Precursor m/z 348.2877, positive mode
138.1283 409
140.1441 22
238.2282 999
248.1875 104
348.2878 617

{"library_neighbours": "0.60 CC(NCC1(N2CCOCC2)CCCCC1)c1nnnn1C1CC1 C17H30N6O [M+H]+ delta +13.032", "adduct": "[M+H]+", "candidate_formulas": "C15H34FN7O (-1.3 ppm), C18H33N7 (+2.0 ppm), C17H38ClN5 (-3.3 ppm), C15H37N7S (-7.8 ppm); 9 CHNOPSFCl formulas within 10 ppm", "formula": "C18H33N7", "fragments": "248.1875 C13H22N5+, 238.2282 C14H28N3+, 138.1283 C9H16N+", "rdbe": "6", "smiles": "CC(c1nnnn1C1CC1)N1CCC(C)(CN2CCN(C)CC2)CC1", "name": "1-({1-[1-(1-cyclopropyl-1H-1,2,3,4-tetrazol-5-yl)ethyl]-4-methylpiperidin-4-yl}methyl)-4-methylpiperazine", "instrument": "Bruker timsTOF Pro 2", "collision_energy": "20 eV", "ccs": "181.9"}
